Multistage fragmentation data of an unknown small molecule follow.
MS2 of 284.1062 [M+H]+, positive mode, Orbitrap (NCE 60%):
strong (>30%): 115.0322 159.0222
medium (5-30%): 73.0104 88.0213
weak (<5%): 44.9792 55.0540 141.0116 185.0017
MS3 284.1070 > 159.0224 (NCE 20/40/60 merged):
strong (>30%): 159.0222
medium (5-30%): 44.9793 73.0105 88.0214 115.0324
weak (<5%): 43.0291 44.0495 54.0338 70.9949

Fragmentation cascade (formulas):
C12H18N3O3S+ -(C7H11NO)-> C5H7N2O2S+
Formula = C12H17N3O3S
Smiles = CCOC(=O)c1sc(NC(=O)NCC2CC2)nc1C
